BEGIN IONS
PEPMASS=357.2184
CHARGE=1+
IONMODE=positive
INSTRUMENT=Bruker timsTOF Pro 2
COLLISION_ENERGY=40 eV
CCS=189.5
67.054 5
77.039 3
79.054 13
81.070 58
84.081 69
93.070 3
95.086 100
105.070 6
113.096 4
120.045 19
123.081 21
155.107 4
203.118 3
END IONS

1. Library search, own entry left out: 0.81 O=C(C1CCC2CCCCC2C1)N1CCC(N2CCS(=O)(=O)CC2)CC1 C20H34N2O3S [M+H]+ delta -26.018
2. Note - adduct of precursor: [M+H]+
3. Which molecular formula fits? C21H28N2O3
4. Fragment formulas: 123.081 C8H11O+; 120.045 C7H6NO+; 95.086 C7H11+; 84.081 C5H10N+; 81.070 C6H9+
5. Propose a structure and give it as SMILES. COC1CCCC(CC(=O)N2CCCCC2c2nc3ccccc3o2)C1
6. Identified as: 1-[2-(1,3-benzoxazol-2-yl)piperidin-1-yl]-2-(3-methoxycyclohexyl)ethan-1-one
